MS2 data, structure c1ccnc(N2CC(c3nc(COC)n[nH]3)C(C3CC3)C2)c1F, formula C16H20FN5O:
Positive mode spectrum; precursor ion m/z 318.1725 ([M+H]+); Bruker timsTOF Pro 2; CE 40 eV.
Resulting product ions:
113.0514 20 C5H6FN2+
125.0516 100 C6H6FN2+
133.0642 30
134.0715 26 C7H8N3+
147.0802 24
162.1034 85
163.0676 91 C9H8FN2+
205.1142 64 C12H14FN2+
CCS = 173.3
